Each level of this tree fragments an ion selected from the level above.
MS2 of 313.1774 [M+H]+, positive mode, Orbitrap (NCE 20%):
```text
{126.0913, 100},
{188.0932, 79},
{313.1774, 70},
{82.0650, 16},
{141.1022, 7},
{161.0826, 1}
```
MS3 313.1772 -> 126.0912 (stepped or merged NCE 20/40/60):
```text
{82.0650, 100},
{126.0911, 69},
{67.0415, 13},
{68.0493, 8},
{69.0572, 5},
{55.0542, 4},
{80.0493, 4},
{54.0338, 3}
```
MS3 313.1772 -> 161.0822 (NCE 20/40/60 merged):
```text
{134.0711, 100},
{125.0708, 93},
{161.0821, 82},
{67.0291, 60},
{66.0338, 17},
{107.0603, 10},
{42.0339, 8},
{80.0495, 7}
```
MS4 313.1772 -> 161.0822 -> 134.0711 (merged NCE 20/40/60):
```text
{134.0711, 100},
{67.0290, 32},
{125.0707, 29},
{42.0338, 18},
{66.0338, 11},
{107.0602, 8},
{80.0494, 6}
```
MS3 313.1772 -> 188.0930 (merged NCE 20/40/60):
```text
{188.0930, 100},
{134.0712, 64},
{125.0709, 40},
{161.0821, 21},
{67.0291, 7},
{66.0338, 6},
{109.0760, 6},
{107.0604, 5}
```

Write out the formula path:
C16H21N6O+ -(C7H11NO)-> C9H10N5+
Question: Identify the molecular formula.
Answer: C16H20N6O
Question: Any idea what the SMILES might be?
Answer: n1cc(-c2noc(CCC3CCNC3)n2)c2nc(C)cc(C)n12
